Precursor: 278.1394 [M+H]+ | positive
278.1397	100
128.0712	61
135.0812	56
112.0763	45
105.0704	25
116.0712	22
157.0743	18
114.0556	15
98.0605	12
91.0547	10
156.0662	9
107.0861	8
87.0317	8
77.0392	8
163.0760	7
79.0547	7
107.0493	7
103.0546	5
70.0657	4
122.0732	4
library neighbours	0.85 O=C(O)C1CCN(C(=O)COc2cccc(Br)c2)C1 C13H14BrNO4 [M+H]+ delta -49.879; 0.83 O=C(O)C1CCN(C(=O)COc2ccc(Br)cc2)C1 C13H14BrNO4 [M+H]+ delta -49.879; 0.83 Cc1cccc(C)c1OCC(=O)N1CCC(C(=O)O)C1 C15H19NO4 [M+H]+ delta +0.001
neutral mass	277.1314
formula	C15H19NO4
smiles	Cc1ccc(OCC(=O)N2CCC(C(=O)O)C2)cc1C
instrument	Bruker timsTOF Pro 2
collision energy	stepped 20/40/60 eV
ccs	169.9
